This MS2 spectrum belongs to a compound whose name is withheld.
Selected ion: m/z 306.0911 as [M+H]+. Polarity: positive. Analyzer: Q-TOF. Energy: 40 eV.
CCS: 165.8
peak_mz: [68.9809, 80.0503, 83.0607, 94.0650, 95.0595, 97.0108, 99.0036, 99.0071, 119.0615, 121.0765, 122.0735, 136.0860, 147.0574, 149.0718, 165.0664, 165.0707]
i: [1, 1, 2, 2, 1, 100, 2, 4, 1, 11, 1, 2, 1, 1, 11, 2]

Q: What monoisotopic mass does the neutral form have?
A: 305.0834
Q: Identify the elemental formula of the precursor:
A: C14H16N3O3S+
Q: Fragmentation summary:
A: 165.0664 C8H9N2O2+, 121.0765 C7H9N2+, 99.0071 C4H3O3+, 97.0108 C5H5S+
Q: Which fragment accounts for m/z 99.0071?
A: C4H3O3+
Q: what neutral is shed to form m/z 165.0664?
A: C6H7NOS
Q: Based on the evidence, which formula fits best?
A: C14H15N3O3S
Q: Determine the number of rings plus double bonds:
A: 9
Q: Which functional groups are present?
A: carboxylic acid; lactam; thiophene; pyrazole
Q: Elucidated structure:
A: Cn1cc(C2C(C(=O)O)CC(=O)N2Cc2ccsc2)cn1
